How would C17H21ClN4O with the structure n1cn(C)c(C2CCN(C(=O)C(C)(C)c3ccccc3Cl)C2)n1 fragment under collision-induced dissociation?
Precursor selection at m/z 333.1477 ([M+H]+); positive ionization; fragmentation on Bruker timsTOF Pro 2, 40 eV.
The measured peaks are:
MAJOR: 125.016
MODERATE: 124.088,153.047,153.114
MINOR: 84.057
